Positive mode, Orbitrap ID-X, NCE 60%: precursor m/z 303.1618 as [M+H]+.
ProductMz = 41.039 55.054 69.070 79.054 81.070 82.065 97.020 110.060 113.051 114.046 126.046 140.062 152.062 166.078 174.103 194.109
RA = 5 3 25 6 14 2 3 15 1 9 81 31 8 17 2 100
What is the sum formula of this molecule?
C16H19FN4O
Canonical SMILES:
Cc1cnccc1OCC1CCN(c2ncncc2F)CC1
